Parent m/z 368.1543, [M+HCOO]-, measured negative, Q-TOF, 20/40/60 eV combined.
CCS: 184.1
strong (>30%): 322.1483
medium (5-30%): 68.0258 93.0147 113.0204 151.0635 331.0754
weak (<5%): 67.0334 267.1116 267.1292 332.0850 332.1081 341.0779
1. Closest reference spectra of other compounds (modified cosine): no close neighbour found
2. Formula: C15H19F2N5O
3. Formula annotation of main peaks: 322.1483 C15H18F2N5O-, 113.0204 C6H3F2-, 93.0147 C6H2F-, 68.0258 C2H2N3-
4. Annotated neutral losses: CH2O2 (formic acid from the adduct) to 322.1483
5. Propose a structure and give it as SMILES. CC(c1ccc(F)c(F)c1)N(C)C(=O)NCCCn1cncn1
